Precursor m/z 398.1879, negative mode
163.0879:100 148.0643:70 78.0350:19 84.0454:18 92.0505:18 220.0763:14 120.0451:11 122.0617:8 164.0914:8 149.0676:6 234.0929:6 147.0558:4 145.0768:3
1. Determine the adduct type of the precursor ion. [M-H]-
2. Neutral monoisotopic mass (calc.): 399.1947
3. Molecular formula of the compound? C25H25N3O2
4. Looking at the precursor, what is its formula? C25H24N3O2-
5. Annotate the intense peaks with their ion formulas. 163.0879 C9H11N2O-; 148.0643 C8H8N2O-; 78.0350 C5H4N-
6. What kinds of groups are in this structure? amide; methoxy; benzene ring; pyridine; indole
7. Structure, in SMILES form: COc1ccc(-c2[nH]c3ccccc3c2CCC(=O)NC(C)c2ccncc2)cc1
8. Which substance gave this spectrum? 3-[2-(4-methoxyphenyl)-1H-indol-3-yl]-N-[1-(pyridin-4-yl)ethyl]propanamide
9. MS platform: Bruker timsTOF Pro 2
10. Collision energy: 40 eV
11. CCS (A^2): 197.2
